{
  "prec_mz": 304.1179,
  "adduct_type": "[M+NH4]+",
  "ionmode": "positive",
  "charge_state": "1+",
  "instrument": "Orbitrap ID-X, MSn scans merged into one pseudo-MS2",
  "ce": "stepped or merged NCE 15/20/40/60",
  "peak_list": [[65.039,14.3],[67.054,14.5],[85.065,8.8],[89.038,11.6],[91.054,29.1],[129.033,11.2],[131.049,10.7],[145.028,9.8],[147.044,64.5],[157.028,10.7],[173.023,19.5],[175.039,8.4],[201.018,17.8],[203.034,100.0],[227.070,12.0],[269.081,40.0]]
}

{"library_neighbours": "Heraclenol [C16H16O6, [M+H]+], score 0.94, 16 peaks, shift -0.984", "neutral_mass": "286.0841", "formula": "C16H14O5", "fragments": "269.081 C16H13O4+, 203.034 C11H7O4+, 201.018 C11H5O4+, 173.023 C10H5O3+, 67.054 C5H7+", "class": "Furanocoumarins", "groups": "benzene ring, furan, epoxide", "name": "Heraclenin", "smiles": "CC1(C)OC1COc1c2occc2cc2ccc(=O)oc12"}
